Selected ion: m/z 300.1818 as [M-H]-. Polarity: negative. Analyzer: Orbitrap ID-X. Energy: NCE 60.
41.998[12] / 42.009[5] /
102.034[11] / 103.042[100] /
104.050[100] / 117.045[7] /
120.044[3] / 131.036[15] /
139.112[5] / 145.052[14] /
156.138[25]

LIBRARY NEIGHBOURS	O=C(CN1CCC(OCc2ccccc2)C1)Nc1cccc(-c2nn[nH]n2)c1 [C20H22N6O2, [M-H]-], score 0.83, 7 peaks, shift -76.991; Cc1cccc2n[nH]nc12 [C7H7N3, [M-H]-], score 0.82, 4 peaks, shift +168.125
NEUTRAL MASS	301.1903
FORMULA	C16H23N5O
SMILES	CC(CC(=O)Nc1ccccc1-c1nn[nH]n1)CC(C)(C)C
